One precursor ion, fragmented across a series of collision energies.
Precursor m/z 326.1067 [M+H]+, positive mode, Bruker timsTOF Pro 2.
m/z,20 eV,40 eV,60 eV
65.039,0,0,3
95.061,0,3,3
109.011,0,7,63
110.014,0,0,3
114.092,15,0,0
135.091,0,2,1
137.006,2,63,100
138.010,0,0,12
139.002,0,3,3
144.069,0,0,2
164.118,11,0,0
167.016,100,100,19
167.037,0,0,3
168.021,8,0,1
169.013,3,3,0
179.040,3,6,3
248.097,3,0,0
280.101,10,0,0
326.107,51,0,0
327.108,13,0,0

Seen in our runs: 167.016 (C8H7O2S+) tops the low-energy scan, 137.006 (C7H5OS+) tops the high-energy scan.
Which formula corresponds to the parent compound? C15H19NO5S
What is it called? 2-(oxan-3-yl)-2-({4H,6H,7H-thieno[3,2-c]pyran-2-yl}formamido)acetic acid
Inferred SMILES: O=C(NC(C(=O)O)C1CCCOC1)c1cc2c(s1)CCOC2
